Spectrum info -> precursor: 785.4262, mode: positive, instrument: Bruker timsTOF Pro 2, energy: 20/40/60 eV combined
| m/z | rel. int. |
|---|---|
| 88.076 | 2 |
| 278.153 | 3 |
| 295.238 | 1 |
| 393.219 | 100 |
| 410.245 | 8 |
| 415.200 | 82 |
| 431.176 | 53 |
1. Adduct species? [2M+H]+
2. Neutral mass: 392.2100
3. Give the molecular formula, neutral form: C24H28N2O3
4. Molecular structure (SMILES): CC1(C(=O)Nc2ccc(CC(=O)N3CCOCC3)cc2)CCCc2ccccc21
